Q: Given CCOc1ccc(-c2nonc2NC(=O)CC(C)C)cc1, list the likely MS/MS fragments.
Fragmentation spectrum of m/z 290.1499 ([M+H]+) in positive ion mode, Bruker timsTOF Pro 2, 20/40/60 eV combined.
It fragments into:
mz,intensity
119.0369,72
121.0291,24
147.0705,59
149.0600,26
164.0714,21
206.0933,17
217.0978,15
260.1526,100
Collision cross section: 171.3
